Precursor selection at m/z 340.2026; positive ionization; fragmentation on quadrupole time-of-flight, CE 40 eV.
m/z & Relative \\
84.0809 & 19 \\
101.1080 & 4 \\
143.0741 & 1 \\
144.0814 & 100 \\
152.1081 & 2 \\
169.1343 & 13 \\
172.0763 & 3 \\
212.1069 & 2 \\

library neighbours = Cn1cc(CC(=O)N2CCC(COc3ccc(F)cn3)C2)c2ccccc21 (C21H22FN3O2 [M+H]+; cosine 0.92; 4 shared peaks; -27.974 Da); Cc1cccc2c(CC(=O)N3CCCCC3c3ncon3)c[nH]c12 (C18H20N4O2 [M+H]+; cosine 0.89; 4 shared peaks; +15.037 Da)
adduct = [M+H]+
neutral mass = 339.1947
formula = C20H25N3O2
smiles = Cc1cccc2c(CC(=O)N3CCC(NC(=O)C4CC4)CC3)c[nH]c12
